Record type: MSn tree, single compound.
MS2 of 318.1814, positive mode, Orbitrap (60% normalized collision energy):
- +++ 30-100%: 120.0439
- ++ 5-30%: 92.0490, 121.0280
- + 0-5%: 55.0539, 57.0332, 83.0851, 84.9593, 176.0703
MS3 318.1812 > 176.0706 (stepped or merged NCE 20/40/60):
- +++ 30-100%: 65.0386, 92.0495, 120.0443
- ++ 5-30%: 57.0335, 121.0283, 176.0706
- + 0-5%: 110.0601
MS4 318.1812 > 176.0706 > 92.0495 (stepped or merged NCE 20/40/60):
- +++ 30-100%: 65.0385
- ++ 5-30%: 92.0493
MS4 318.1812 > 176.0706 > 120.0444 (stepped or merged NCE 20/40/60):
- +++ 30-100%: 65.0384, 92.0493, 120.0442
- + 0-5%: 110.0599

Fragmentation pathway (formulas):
C17H24N3O3+ -(C7H14N2O)-> C10H10NO2+ -(C4H4O2)-> C6H6N+
C17H24N3O3+ -(C7H14N2O)-> C10H10NO2+ -(C3H4O)-> C7H6NO+
Question: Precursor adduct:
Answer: [M+H]+
Question: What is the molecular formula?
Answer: C17H23N3O3
Question: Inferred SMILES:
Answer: CCC(=O)Nc1ccc(C(=O)NNC(=O)C2CCCCC2)cc1
